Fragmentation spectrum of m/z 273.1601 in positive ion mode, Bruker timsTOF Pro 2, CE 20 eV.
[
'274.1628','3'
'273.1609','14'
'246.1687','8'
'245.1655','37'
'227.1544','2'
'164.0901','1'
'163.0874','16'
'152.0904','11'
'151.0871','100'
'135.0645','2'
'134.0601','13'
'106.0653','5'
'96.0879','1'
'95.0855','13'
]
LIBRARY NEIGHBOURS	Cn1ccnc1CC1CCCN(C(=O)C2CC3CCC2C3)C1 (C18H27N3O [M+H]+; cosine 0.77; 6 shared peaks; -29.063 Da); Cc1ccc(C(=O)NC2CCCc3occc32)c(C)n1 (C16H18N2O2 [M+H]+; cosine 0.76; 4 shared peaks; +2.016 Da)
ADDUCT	[M+H-H2O]+
FORMULA	C16H22N2O3
PRECURSOR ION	C16H21N2O2+
FRAGMENTS	245.1655 C15H21N2O+, 163.0874 C9H11N2O+, 151.0871 C8H11N2O+, 134.0601 C8H8NO+, 106.0653 C7H8N+, 95.0855 C7H11+
GROUPS	carboxylic acid, amide, pyridine
SMILES	CCc1ccnc(C(=O)NCC2(C(=O)O)CCCCC2)c1
